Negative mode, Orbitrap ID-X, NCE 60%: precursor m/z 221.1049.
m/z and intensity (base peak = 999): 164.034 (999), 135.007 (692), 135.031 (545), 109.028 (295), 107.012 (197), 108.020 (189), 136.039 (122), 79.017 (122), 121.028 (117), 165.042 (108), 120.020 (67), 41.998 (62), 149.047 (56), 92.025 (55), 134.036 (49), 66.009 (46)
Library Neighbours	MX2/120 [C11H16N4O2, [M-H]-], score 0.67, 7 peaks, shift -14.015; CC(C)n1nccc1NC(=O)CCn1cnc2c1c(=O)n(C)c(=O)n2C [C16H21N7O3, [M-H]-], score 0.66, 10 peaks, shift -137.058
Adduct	[M-H]-
Formula	C10H14N4O2
Class	Organoheterocyclic compounds > Imidazopyrimidines > Purines and purine derivatives
Smiles	CC(C)Cn1c(=O)n(C)c(=O)c2[nH]cnc21
Name	3-Isobutyl-1-methylxanthine
